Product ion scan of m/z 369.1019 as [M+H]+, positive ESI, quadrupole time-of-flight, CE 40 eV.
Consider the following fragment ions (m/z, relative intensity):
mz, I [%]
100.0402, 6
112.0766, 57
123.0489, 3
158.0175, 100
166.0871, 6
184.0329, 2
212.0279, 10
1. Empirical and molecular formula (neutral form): C17H18ClFN2O4
2. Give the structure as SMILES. C1C(CC(=O)O)CC1NC(=O)C1CC(=O)N(c2ccc(Cl)c(F)c2)C1
